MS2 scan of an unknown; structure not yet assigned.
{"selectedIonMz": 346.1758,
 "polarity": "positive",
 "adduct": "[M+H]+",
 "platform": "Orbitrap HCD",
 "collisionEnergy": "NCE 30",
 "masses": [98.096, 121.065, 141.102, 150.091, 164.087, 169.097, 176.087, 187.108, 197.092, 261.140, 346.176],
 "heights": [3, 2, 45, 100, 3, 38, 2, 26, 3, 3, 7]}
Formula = C18H23N3O4
Smiles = CCC1(CC)NC(=O)N(CC(=O)N2CCc3ccc(O)cc3C2)C1=O
